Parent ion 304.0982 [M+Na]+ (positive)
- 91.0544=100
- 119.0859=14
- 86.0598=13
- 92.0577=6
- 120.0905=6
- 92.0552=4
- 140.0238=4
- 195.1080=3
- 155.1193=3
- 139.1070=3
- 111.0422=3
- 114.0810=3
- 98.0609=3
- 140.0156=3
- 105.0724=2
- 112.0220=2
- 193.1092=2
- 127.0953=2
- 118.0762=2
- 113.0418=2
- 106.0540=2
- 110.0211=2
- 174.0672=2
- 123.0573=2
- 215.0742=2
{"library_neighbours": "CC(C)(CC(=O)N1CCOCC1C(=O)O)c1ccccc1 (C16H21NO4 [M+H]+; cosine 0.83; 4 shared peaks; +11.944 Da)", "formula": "C14H19NO3S", "precursor_ion": "C14H19NNaO3S+", "fragments": "195.1080 C11H17NS+, 91.0544 C7H7+, 86.0598 C4H8NO+", "smiles": "COC(=O)C(C)(C)NC(=O)CSc1ccc(C)cc1", "instrument": "Bruker timsTOF Pro 2", "collision_energy": "40 eV", "ccs": "166.7"}
